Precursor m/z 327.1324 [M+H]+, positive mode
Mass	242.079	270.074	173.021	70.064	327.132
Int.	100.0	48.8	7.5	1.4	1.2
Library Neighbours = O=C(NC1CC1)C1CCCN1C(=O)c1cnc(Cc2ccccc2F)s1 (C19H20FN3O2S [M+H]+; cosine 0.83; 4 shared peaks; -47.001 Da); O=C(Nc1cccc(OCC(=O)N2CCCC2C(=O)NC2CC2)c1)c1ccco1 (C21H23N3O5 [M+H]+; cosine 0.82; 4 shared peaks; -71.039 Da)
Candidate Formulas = C9H17F3N8S (+0.7 ppm), C7H19F4N6O2P (+2.5 ppm), C16H17F3N2O2 (+2.8 ppm), C14H14N8O2 (+3.5 ppm); 31 CHNOPSFCl formulas within 5 ppm
Formula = C16H17F3N2O2
Smiles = O=C(NC1CC1)C1CCCN1C(=O)c1cccc(C(F)(F)F)c1
Instrument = Orbitrap ID-X
Collision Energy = NCE 15
